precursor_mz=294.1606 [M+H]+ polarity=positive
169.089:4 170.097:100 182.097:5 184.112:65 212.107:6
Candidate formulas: C18H19N3O (+1.7 ppm), C15H20FN3O2 (-2.2 ppm), C17H24ClNO (-4.5 ppm); 9 CHNOPSFCl formulas within 5 ppm
Molecular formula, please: C18H19N3O
Moieties: ketone; benzene ring; indole; imidazole
Name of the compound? ondansetron
Structure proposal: Cc1nccn1CC1CCc2c(c3ccccc3n2C)C1=O
Instrument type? Orbitrap ID-X
Which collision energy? NCE 45
